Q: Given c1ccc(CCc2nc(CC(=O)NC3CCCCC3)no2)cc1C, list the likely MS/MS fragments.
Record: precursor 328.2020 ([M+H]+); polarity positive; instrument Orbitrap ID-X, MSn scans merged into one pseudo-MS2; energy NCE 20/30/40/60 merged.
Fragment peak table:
55.0290 / 10.2 (C2H3N2+)
55.0541 / 26.5 (C4H7+)
83.0853 / 11.3 (C6H11+)
91.0541 / 9.4 (C7H7+)
100.0503 / 11.3 (C3H6N3O+)
105.0697 / 47.7 (C8H9+)
117.0698 / 7.5 (C9H9+)
119.0854 / 69.5 (C9H11+)
131.0854 / 5.1
147.0803 / 17.7
159.0803 / 7.6
203.1178 / 23.0 (C12H15N2O+)
228.1132 / 6.1 (C13H14N3O+)
229.0972 / 44.0 (C13H13N2O2+)
246.1236 / 100.0 (C13H16N3O2+)
328.2021 / 36.3 (C19H26N3O2+)
